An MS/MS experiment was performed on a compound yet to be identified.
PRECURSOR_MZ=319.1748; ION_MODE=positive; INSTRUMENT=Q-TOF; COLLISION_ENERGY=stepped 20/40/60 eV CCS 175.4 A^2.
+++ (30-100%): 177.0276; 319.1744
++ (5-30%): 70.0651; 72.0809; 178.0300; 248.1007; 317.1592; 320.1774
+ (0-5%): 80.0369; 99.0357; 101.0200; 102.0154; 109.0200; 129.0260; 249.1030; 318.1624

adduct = [M+H]+
formula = C14H21F3N4O
smiles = Cn1nc(C(F)(F)F)cc1C(=O)NCC(C)(C)N1CCCC1
